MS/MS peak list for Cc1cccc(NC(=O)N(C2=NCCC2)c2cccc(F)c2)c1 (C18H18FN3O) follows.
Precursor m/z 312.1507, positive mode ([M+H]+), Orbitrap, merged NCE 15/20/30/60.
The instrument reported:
abundant, >30% at m/z 179.0979	312.1508.
less abundant, 5-30% at m/z 68.0493	162.0713.
low abundance, <5% at m/z 115.0541	136.0556.
